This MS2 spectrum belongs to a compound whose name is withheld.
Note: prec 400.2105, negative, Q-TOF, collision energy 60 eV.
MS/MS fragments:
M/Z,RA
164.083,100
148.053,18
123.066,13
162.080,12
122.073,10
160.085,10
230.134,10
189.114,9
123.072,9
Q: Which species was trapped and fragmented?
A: [M+HCOO]-
Q: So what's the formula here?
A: C18H25N7O
Q: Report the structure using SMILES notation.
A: C(Nc1ccc(C(=O)N(C)C)cn1)C1CCCN1c1cc(NC)ncn1
